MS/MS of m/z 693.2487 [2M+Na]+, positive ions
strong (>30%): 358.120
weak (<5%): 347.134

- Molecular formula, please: C16H21N3O3S
- Which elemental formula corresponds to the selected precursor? C32H42N6NaO6S2+
- MS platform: Bruker timsTOF Pro 2
- Energy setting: 40 eV
- CCS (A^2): 261.9
